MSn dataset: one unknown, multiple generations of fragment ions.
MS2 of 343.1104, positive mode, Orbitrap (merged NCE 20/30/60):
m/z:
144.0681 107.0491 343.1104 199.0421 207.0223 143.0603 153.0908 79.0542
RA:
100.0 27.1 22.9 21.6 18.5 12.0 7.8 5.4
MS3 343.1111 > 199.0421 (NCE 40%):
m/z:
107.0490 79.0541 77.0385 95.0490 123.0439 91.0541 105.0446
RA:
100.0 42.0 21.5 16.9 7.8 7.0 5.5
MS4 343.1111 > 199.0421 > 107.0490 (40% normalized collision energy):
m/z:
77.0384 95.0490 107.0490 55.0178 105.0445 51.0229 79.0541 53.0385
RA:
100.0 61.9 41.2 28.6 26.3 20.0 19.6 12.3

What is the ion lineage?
C18H19N2O3S+ -(C9H8N2)-> C9H11O3S+ -(C2H4O2S)-> C7H7O+
Question: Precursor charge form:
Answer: [M+H]+
Question: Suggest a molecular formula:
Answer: C18H18N2O3S
Question: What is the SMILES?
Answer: c12cccnc1c(NS(=O)(=O)c1ccc(C)cc1OCC)ccc2
